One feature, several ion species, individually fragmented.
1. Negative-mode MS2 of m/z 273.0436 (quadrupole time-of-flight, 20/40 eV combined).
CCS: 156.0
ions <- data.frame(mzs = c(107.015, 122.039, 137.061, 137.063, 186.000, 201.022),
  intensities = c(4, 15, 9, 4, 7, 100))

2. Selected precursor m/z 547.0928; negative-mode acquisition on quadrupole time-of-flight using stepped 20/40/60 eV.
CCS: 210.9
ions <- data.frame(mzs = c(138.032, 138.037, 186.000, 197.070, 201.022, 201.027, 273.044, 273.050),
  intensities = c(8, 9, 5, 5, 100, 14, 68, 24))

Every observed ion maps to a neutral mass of 274.0509 from 273.0436 as [M-H]-; 274.0500 from 547.0928 as [2M-H]-.
Formula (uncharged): C11H14O6S
Which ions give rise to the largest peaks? from the [M-H]- precursor, 201.022 C8H9O4S-; 186.000 C7H6O4S-; 137.061 C8H9O2-; 122.039 C7H6O2-
Top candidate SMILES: COc1ccc(S(=O)(=O)CCC(=O)O)cc1OC
Name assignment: 3-(3,4-dimethoxybenzenesulfonyl)propanoic acid
